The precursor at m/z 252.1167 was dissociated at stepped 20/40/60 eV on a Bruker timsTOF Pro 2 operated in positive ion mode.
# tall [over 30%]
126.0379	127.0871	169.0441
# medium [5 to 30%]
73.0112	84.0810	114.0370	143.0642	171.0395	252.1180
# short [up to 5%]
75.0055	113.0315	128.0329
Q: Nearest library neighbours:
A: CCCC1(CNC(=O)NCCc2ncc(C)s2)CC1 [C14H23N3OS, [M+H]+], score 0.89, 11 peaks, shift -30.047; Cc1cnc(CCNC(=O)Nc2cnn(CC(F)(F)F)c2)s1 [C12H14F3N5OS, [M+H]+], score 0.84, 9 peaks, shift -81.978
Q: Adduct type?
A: [M+H-H2O]+
Q: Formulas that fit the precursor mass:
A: C12H19N3O2S (+0.7 ppm), C7H20ClN7S (+3.9 ppm), C8H19N3O7 (-8.6 ppm); 20 CHNOPSFCl formulas within 10 ppm
Q: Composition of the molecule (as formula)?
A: C12H19N3O2S
Q: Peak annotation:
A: 169.0441 C7H9N2OS+, 127.0871 C6H11N2O+, 126.0379 C6H8NS+, 114.0370 C5H8NS+, 84.0810 C5H10N+
Q: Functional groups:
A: alcohol, urea, thiazole
Q: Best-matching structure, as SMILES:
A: Cc1cnc(CCNC(=O)NCC(O)C2CC2)s1
